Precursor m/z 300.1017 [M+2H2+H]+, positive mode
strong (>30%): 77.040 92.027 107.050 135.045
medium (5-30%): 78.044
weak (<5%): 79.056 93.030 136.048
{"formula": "C12H13N3O4S", "fragments": "135.045 C8H7O2+, 107.050 C7H7O+, 77.040 C6H5+", "smiles": "Cc1cc(NS(=O)(=O)c2cnn(C)c2)ccc1C(=O)O", "instrument": "Bruker timsTOF Pro 2", "collision_energy": "60 eV", "ccs": "166.8"}
